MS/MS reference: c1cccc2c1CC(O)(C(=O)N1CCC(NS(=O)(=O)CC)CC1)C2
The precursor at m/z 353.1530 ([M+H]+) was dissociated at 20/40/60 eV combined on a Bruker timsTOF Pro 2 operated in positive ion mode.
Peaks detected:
peak_mz <- c(353.1519, 219.0802, 193.1011, 143.0497, 133.0650, 127.0874, 115.0547, 99.0562, 84.0812, 67.0545)
h <- c(33, 100, 20, 22, 16, 14, 13, 20, 26, 14)
ion <- c("C17H25N2O4S+", NA, NA, "C10H7O+", "C9H9O+", "C6H11N2O+", "C9H7+", NA, "C5H10N+", "C5H7+")
CCS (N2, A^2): 184.2
